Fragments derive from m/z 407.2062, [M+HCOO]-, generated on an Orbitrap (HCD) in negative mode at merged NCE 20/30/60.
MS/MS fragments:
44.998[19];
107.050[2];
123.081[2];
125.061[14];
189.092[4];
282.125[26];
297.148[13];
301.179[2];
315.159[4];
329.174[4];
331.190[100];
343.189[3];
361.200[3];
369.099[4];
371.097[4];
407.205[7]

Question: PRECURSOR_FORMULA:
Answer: C22H31O7-
Question: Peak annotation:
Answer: 331.190 C20H27O4-; 282.125 C18H18O3-; 125.061 C7H9O2-
Question: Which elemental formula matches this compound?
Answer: C21H30O5
Question: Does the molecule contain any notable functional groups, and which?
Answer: ketone; alcohol; steroid-type tetracycle
Question: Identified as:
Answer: hydrocortisone
Question: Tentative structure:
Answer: CC12CCC(=O)C=C1CCC1C2C(O)CC2(C)C1CCC2(O)C(=O)CO
Question: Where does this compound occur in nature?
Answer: Homo sapiens
